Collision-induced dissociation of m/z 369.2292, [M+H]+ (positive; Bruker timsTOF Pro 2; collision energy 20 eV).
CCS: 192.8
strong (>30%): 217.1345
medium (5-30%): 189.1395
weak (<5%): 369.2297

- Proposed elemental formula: C21H28N4O2
- DBE: 10
- Name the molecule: 1-benzyl-3-{[(5-cyclohexyl-1,2,4-oxadiazol-3-yl)methyl](methyl)amino}pyrrolidin-2-one
- Output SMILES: CN(Cc1noc(C2CCCCC2)n1)C1CCN(Cc2ccccc2)C1=O
